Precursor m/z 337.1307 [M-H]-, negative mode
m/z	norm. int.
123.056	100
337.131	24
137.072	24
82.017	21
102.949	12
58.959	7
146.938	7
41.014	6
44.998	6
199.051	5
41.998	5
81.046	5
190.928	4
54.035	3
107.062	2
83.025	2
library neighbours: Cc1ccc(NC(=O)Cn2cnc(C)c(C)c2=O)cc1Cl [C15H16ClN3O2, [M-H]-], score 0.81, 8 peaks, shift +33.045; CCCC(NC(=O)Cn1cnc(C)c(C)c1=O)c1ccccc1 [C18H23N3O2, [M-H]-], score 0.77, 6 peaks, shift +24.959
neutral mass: 338.1379
candidate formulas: C17H26Cl2F2 (0.0 ppm), C18H18N4O3 (+0.3 ppm), C13H19ClN8O (+2.8 ppm); 28 CHNOPSFCl formulas within 5 ppm
formula: C18H18N4O3
fragments: 199.051 C11H7N2O2-, 137.072 C7H9N2O-, 123.056 C6H7N2O-, 81.046 C4H5N2-, 41.998 CNO-
smiles: Cc1ncn(CC(=O)NCc2cncc(-c3ccco3)c2)c(=O)c1C
instrument: Orbitrap ID-X, MSn scans merged into one pseudo-MS2
collision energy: NCE 20/30/40/60 merged
